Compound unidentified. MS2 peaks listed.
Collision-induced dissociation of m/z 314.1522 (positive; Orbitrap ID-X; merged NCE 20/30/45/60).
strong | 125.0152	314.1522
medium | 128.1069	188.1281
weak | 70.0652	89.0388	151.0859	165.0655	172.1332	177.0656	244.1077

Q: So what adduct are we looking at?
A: [M+H]+
Q: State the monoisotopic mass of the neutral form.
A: 313.1445
Q: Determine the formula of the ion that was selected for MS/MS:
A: C16H25ClNO3+
Q: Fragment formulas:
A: 188.1281 C9H18NO3+, 128.1069 C7H14NO+, 125.0152 C7H6Cl+
Q: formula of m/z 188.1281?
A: C9H18NO3+
Q: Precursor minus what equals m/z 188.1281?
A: C7H7Cl
Q: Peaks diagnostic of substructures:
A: 125.0152 = chlorobenzyl
Q: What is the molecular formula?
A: C16H24ClNO3
Q: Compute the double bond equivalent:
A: 5
Q: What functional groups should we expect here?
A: alcohol; tertiary amine; benzene ring; morpholine; aryl chloride
Q: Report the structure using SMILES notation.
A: CC1CN(CC(O)COCc2ccc(Cl)cc2)CC(C)O1
Q: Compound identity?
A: 1-[(4-chlorophenyl)methoxy]-3-(2,6-dimethylmorpholin-4-yl)propan-2-ol
